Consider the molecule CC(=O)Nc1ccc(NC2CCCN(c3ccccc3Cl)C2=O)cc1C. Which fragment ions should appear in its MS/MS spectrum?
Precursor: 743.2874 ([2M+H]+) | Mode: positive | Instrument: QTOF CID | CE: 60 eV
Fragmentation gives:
big peaks	180.0581 [C10H11ClN+] / 217.1344 [C13H17N2O+]
mid-size peaks	164.0953 / 245.1290 [C14H17N2O2+] / 354.1371 [C20H21ClN3O+] / 372.1481 [C20H23ClN3O2+]
Ion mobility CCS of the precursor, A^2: 261.5
